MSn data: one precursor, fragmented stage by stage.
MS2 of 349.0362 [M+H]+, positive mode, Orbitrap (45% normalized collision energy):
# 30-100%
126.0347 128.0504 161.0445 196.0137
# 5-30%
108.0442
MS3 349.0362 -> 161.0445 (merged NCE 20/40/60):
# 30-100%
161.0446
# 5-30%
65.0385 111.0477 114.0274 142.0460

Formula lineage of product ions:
C14H10ClF4N2O2+ -(C7H4ClFNO2)-> C7H6F3N+
Formula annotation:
C14H9ClF4N2O2
Enter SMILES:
c1(NC(=O)Nc2ccc(Cl)c(C(F)(F)F)c2)ccc(O)cc1F
